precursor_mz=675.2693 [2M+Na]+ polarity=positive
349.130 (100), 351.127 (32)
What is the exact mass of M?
326.1397
Q: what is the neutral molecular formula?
C16H23ClN2O3
Instrument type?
Bruker timsTOF Pro 2
CE:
20 eV
Collision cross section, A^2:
256.2
